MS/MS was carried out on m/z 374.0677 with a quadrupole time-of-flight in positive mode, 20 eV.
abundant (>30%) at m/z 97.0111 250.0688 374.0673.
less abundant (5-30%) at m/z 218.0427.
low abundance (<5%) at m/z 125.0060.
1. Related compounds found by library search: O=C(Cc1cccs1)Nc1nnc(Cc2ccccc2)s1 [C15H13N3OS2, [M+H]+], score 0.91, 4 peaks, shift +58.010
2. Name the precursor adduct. [M+H]+
3. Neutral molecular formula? C16H14F3NO4S
4. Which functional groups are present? ester; amide; methoxy; benzene ring; thiophene; trifluoromethyl
5. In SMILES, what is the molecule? COC(=O)c1ccc(NC(=O)Cc2ccsc2)c(OCC(F)(F)F)c1
6. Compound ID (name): methyl 4-[2-(thiophen-3-yl)acetamido]-3-(2,2,2-trifluoroethoxy)benzoate
